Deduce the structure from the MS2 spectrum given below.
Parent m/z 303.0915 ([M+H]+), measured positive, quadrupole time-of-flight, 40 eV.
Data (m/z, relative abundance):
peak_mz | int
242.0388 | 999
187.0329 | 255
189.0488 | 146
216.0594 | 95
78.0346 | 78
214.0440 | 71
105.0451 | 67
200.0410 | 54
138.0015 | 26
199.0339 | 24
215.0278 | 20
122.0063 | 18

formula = C14H14N4O2S
smiles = N(CCO)C(=O)Nc1c(-c2cccs2)nc2ccccn12
